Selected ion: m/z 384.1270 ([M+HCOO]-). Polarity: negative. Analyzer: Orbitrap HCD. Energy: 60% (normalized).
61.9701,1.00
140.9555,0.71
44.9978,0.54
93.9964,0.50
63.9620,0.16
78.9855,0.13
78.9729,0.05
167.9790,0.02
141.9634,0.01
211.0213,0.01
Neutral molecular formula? C12H25N3O4S2
Present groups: sulfonamide; urea
Structure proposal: CCC(C)(C)CNC(=O)N1CCS(=O)(=NS(C)(=O)=O)CC1
